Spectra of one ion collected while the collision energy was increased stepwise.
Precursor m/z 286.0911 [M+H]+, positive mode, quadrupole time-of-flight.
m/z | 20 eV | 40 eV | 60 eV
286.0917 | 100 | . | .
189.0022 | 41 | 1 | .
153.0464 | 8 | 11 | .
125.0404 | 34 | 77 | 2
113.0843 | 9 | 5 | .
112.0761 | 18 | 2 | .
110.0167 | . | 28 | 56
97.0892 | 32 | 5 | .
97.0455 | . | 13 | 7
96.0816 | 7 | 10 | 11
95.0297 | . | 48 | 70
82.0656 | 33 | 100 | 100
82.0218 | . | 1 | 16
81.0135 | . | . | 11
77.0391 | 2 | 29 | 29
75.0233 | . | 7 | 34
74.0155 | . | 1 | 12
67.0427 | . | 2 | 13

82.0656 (C5H8N+) becomes the base peak at high energy, while 286.0917 (C13H17FNO3S+) holds that role at low energy.
FRAGMENTS: 189.0022 C7H6FO3S+, 125.0404 C7H6FO+, 110.0167 C6H3FO+, 97.0892 C6H11N+, 97.0455 C6H6F+, 96.0816 C6H10N+, 95.0297 C6H4F+, 82.0656 C5H8N+
FORMULA: C13H16FNO3S
SMILES: Fc1ccc(S(=O)(=O)N(C)C(C)(C)C#C)cc1OC
NAME: 4-fluoro-3-methoxy-N-methyl-N-(2-methylbut-3-yn-2-yl)benzene-1-sulfonamide
